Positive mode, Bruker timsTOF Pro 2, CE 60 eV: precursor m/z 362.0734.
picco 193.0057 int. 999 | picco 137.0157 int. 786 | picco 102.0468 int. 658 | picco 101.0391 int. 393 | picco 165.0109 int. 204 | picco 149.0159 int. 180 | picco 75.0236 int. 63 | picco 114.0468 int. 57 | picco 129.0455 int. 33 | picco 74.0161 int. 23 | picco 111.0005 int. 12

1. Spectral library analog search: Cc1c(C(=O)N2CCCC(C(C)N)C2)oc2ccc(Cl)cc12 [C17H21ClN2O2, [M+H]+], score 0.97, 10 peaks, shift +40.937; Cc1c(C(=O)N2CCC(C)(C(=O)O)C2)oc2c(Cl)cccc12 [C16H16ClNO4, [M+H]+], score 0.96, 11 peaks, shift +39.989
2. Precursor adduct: [M+H]+
3. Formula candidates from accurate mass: C10H16ClN9S2 (+0.7 ppm), C15H15N5O2S2 (-1.6 ppm), C17H16ClN3O2S (+2.6 ppm); 122 CHNOPSFCl formulas within 10 ppm
4. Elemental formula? C17H16ClN3O2S
5. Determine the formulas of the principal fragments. 193.0057 C10H6ClO2+; 165.0109 C9H6ClO+; 149.0159 C9H6Cl+; 137.0157 C8H6Cl+; 114.0468 C9H6+; 102.0468 C8H6+; 101.0391 C8H5+
6. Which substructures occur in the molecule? amide; benzene ring; piperazine; furan; thiazole; aryl chloride
7. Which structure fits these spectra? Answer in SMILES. Cc1c(C(=O)N2CCN(c3nccs3)CC2)oc2ccc(Cl)cc12
